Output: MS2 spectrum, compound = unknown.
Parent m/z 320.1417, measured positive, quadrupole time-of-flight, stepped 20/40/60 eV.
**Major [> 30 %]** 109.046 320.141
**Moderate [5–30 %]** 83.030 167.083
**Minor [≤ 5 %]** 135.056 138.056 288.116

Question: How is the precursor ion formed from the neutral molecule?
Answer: [M+H]+
Question: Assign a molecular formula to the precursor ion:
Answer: C16H19FN3O3+
Question: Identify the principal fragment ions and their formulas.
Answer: 288.116 C15H15FN3O2+; 109.046 C7H6F+
Question: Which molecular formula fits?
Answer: C16H18FN3O3
Question: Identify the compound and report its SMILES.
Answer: COC(=O)c1c(C)nn(CC(=O)NCc2ccccc2F)c1C
